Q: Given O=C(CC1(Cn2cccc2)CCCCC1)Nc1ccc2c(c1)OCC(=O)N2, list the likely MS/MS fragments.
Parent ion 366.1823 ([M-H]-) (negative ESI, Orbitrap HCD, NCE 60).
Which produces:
INTENSE, >30% at m/z 66.0341 [C4H4N-] 121.0397 [C6H5N2O-] 135.0553 [C7H7N2O-].
MODERATE, 5-30% at m/z 148.0265 [C7H4N2O2-] 271.1433 [C16H19N2O2-] 120.0319 [C6H4N2O-] 133.0396 [C7H5N2O-].
FAINT, <5% at m/z 163.0499 [C8H7N2O2-].
